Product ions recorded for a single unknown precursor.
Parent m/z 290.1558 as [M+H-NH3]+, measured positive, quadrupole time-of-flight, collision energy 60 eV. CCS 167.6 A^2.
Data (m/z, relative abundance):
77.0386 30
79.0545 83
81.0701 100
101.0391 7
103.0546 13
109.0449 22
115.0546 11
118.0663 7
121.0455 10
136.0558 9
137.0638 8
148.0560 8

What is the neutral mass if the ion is [M+H-NH3]+? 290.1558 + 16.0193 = 306.1751 Da.
We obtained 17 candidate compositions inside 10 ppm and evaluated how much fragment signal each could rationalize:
C10H23FN8S +0.1 ppm, 91%
C17H23FN2O2 +2.3 ppm, 100%
C20H22N2O +6.1 ppm, 82%
C10H20F2N8O +7.4 ppm, 91%
C12H21F3N6 -9.5 ppm, 91%
Most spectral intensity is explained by C17H23FN2O2; it sits at +2.3 ppm with RDBE 7.
How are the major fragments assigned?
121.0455 C8H6F+, loss of C9H15NO2
115.0546 C9H7+, loss of C8H14FNO2
109.0449 C7H6F+, loss of C10H15NO2; fluorobenzyl
103.0546 C8H7+, loss of C9H14FNO2
81.0701 C6H9+, loss of C11H12FNO2
79.0545 C6H7+, loss of C11H14FNO2
77.0386 C6H5+, loss of C11H16FNO2; phenyl
Substructures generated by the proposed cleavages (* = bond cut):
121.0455 *CC(*)c1cccc(F)c1
109.0449 *C(*)c1cccc(F)c1
81.0701 *C1CCCC(*)C1
77.0386 *c1cccc(*)c1
All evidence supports C17H23FN2O2 with the connectivity NC1CCCC(C(=O)N2CCOC(c3cccc(F)c3)C2)C1.
